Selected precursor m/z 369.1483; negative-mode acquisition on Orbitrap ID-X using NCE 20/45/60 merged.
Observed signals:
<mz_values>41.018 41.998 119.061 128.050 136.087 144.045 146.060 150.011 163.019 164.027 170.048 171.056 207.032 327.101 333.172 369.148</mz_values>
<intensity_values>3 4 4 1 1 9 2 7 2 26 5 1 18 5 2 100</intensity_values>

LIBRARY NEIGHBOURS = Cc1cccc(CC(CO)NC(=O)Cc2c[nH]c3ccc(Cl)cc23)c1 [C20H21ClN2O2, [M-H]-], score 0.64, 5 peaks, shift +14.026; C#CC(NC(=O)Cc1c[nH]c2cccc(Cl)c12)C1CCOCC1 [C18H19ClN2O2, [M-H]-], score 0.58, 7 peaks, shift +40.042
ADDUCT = [M-H]-
FORMULA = C20H23ClN4O
FRAGMENTS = 327.101 C17H16ClN4O-, 207.032 C10H8ClN2O-, 164.027 C9H7ClN-, 150.011 C8H5ClN-, 119.061 C7H7N2-
DIAGNOSTIC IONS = 41.998 = cyanate
GROUPS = amide; benzene ring; indole; pyrazole; aryl chloride
SMILES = CC(C)n1cc2c(n1)C(NC(=O)Cc1c[nH]c3cccc(Cl)c13)CCC2
NAME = 2-(4-chloro-1H-indol-3-yl)-N-[2-(propan-2-yl)-4,5,6,7-tetrahydro-2H-indazol-7-yl]acetamide
